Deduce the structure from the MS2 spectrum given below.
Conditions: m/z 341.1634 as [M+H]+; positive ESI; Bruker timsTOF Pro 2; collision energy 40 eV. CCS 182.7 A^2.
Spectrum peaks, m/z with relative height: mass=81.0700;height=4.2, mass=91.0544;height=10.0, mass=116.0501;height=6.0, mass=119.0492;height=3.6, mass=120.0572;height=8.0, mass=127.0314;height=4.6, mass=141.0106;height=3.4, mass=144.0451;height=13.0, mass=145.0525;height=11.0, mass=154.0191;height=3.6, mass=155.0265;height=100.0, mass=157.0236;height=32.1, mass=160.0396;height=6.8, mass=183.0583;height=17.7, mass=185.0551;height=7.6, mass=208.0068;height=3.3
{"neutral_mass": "340.1554", "precursor_ion": "C17H26ClN2O3+", "fragments": "183.0583 C10H12ClO+, 160.0396 C9H6NO2+, 155.0265 C8H8ClO+, 144.0451 C9H6NO+, 127.0314 C7H8Cl+, 116.0501 C8H6N+, 91.0544 C7H7+, 81.0700 C6H9+", "diagnostic_ions": "91.0544 = benzyl/tropylium", "formula": "C17H25ClN2O3", "rdbe": "6", "groups": "alcohol, urea, benzene ring, aryl chloride", "smiles": "C(Cc1cc(Cl)ccc1OCC)NC(=O)NC1CCC(O)CC1", "name": "3-[2-(5-chloro-2-ethoxyphenyl)ethyl]-1-(4-hydroxycyclohexyl)urea"}
